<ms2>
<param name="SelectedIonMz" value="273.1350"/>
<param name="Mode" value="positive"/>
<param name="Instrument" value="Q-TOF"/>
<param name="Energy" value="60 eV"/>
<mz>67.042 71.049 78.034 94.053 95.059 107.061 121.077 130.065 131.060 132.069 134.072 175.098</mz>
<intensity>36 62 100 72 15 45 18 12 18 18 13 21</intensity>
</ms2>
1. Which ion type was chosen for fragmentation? [M+H]+
2. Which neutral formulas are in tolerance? C6H18ClFN8O (+0.4 ppm), C14H16N4O2 (+1.5 ppm), C6H21ClN8S (-7.8 ppm); 20 CHNOPSFCl formulas within 10 ppm
3. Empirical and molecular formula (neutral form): C14H16N4O2
4. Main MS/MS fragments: 175.098 C9H11N4+; 134.072 C7H8N3+; 78.034 C5H4N+; 71.049 C4H7O+; 67.042 C4H5N+
5. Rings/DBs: 9
6. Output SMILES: Cc1cc(NC(=O)C2CCCO2)n(-c2ccccn2)n1
